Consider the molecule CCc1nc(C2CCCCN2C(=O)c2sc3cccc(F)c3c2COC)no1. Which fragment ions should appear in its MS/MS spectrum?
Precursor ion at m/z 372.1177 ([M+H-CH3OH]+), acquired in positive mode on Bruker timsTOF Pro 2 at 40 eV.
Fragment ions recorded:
**intense, 30-100%** 193.0130 233.0187
**moderate, 5-30%** 220.0246 274.0711 165.0172 206.0080 205.0234 232.0243 208.0239 84.0815 190.0111
**faint, 0-5%** 109.0769
